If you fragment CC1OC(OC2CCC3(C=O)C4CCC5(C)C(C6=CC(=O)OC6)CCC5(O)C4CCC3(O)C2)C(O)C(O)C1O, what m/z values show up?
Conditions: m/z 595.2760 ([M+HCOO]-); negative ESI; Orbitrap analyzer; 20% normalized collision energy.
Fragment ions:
strong (>30%): 163.060 385.201 549.271
medium (5-30%): 59.013 89.024 101.024 103.039 119.034 145.050 403.212 595.275
